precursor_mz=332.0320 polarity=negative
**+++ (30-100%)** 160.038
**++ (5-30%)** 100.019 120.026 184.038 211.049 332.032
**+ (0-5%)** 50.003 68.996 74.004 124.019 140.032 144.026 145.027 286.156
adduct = [M-H]-
candidate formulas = C18H11N3S2 (-0.5 ppm), C12H10F3N3O3S (-0.7 ppm), C16H13FNO2PS (+1.2 ppm); 45 CHNOPSFCl formulas within 5 ppm
formula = C12H10F3N3O3S
smiles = CC(=O)NS(=O)(=O)c1cnn(-c2cccc(C(F)(F)F)c2)c1
instrument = Orbitrap ID-X, MSn scans merged into one pseudo-MS2
collision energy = NCE 20/30/40/45/60 merged
